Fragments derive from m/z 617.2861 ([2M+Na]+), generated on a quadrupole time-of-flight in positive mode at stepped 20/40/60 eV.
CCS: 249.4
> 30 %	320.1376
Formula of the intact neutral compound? C17H19N3O2
Annotate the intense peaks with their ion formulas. 320.1376 C17H19N3NaO2+
